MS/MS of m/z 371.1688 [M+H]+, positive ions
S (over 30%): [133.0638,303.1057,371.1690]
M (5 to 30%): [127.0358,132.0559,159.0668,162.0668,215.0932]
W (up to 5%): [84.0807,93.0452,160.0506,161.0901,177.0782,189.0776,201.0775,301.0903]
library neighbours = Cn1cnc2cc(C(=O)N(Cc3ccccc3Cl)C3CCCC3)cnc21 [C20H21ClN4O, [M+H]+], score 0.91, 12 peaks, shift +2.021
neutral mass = 370.1605
formula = C20H20F2N4O
smiles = Cn1cnc2cc(C(=O)N(Cc3cc(F)ccc3F)C3CCCC3)cnc21
instrument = Bruker timsTOF Pro 2
collision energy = 20/40/60 eV combined
ccs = 192.2
